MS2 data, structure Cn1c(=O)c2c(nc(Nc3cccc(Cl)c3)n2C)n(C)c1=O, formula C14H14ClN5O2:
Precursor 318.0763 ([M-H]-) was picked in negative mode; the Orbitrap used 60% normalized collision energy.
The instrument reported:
[[41.998,2.7](CNO-) [55.030,5.6] [151.006,40.9] [203.012,2.2] [231.007,13.0] [233.059,5.2] [245.022,4.5] [246.030,16.2] [287.021,2.8](C12H6ClN5O2-) [288.028,60.5](C12H7ClN5O2-) [302.044,100.0](C13H9ClN5O2-) [303.052,37.4](C13H10ClN5O2-) [318.075,2.6](C14H13ClN5O2-)]
